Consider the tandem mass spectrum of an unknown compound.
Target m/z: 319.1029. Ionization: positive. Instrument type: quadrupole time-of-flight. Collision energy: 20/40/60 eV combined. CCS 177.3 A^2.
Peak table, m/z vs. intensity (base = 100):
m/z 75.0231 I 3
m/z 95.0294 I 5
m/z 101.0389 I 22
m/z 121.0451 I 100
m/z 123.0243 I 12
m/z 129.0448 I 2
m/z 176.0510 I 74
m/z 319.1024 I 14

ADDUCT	[M+H]+
PRECURSOR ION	C15H16FN4OS+
FRAGMENTS	176.0510 C10H7FNO+, 95.0294 C6H4F+
FORMULA	C15H15FN4OS
RDBE	10
GROUPS	thioether, benzene ring, aryl fluoride
SMILES	S(Cc1ncc(-c2ccc(F)cc2)o1)c1nnc(CCC)[nH]1
NAME	3-({[5-(4-fluorophenyl)-1,3-oxazol-2-yl]methyl}sulfanyl)-5-propyl-4H-1,2,4-triazole
